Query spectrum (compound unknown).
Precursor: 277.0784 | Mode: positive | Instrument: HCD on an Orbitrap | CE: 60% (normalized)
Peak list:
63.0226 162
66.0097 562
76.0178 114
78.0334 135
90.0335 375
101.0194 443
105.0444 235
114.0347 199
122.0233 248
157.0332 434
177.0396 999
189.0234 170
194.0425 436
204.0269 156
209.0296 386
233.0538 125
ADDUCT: [M+H]+
FORMULA: C11H11F3N2O3
SMILES: O=C(c1ccnc(OCC(F)(F)F)c1)N1CC(O)C1
